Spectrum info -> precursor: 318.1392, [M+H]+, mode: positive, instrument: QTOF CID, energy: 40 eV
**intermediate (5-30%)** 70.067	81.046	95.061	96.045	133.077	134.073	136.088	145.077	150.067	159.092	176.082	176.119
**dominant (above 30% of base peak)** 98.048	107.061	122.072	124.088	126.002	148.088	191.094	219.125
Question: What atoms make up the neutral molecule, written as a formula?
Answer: C15H19N5OS
Question: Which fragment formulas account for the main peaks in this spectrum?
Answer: 219.125 C11H15N4O+; 191.094 C9H11N4O+; 148.088 C8H10N3+; 133.077 C8H9N2+; 126.002 C5H4NOS+; 124.088 C6H10N3+; 122.072 C6H8N3+; 107.061 C6H7N2+
Question: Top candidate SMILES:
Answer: CN(Cc1ncccn1)C1CCN(C(=O)Nc2ccsc2)C1
